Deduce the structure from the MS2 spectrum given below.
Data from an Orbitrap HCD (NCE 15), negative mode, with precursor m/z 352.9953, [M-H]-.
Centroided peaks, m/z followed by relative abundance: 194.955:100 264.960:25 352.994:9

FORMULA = C14H15BrN2O2S
SMILES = CC(C)CSc1nc(O)cc(=O)n1-c1ccc(Br)cc1
